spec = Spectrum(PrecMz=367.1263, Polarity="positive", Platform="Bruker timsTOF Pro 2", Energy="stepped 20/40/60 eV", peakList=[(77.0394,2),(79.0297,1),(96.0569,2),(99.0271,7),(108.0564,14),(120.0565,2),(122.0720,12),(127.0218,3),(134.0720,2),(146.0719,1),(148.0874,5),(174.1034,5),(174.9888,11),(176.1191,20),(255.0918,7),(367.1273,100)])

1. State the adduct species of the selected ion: [M+H]+
2. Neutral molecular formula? C16H22N4O2S2
3. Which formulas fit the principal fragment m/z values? 176.1191 C10H14N3+, 122.0720 C6H8N3+, 108.0564 C5H6N3+
4. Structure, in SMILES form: CCc1ccc(S(=O)(=O)NCC2CCN(c3ncccn3)CC2)s1
5. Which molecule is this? 5-ethyl-N-{[1-(pyrimidin-2-yl)piperidin-4-yl]methyl}thiophene-2-sulfonamide
